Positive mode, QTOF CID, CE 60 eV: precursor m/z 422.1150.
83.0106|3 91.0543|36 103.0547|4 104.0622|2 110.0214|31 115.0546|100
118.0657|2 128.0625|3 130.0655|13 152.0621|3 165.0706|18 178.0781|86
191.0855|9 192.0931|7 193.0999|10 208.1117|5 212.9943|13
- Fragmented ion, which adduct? [M+H]+
- From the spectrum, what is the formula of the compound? C20H18F3N3O2S
- Deduce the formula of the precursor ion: C20H19F3N3O2S+
- Identify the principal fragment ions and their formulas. 212.9943 C5H4F3N2O2S+; 115.0546 C9H7+; 91.0543 C7H7+
- SMILES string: O=S(=O)(c1cnn(CC(F)(F)F)c1)N1Cc2ccccc2C(c2ccccc2)C1
- Which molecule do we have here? 4-phenyl-2-{[1-(2,2,2-trifluoroethyl)-1H-pyrazol-4-yl]sulfonyl}-1,2,3,4-tetrahydroisoquinoline
